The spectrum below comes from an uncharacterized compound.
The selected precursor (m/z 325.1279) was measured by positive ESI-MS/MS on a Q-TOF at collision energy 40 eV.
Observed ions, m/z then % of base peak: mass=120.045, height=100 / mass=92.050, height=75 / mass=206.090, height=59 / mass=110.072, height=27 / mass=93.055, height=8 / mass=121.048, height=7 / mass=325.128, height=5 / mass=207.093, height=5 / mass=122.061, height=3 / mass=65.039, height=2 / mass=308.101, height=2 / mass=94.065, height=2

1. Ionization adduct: [M+H]+
2. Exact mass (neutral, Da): 324.1198
3. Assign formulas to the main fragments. 206.090 C8H11F3N3+, 120.045 C7H6NO+, 92.050 C6H6N+
4. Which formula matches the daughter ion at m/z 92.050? C6H6N+
5. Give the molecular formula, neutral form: C15H15F3N4O
6. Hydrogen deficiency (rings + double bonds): 9
7. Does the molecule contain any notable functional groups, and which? amide, pyridine, pyrazole, trifluoromethyl
8. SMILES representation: Cc1cc2n(n1)C(C(F)(F)F)CCN2C(=O)c1cccnc1C
